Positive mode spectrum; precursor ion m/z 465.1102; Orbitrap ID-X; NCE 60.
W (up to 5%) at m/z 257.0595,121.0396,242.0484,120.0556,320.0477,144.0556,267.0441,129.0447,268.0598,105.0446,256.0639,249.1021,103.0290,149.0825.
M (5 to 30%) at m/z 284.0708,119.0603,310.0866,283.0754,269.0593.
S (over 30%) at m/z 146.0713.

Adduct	[M+H]+
Formula	C22H18Cl2N8
Precursor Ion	C22H19Cl2N8+
Class	Diazines / Pyrimidines and pyrimidine derivatives
Smiles	c1(NCCNc2ncc(-c3ncc(C)[nH]3)c(-c3ccc(Cl)cc3Cl)n2)ccc(C#N)cn1
